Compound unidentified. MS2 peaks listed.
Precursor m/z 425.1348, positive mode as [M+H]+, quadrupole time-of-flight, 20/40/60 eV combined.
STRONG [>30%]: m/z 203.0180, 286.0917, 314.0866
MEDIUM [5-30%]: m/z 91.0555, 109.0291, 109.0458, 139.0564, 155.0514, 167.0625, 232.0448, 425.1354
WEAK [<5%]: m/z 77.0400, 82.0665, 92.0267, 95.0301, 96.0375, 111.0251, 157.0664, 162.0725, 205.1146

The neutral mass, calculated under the [M+H]+ assumption, is 425.1348 - 1.0073 = 424.1275 Da.
Accurate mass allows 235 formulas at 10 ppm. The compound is C20H22F2N2O4S (+1.6 ppm, 10 rings plus double bonds).
Which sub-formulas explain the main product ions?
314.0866 C14H17FNO4S+, loss of C6H6FN
82.0665 C5H8N+, loss of C15H15F2NO4S
Q: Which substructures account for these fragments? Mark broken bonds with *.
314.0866 *C(=O)C1CCN(S(=O)(=O)c2ccc(OCCF)cc2)CC1
82.0665 *C1CCN(*)CC1
Annotation: O=C(Nc1ccc(F)cc1)C1CCN(S(=O)(=O)c2ccc(OCCF)cc2)CC1, C20H22F2N2O4S
